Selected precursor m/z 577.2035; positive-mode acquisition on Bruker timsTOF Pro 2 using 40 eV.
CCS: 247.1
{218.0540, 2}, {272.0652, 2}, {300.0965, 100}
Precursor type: [2M+Na]+
Neutral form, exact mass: 277.1063
Give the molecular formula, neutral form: C13H15N3O4
Formula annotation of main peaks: 300.0965 C13H15N3NaO4+
What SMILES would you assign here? CCOC(=O)c1cn(C)nc1NC(=O)c1occc1C
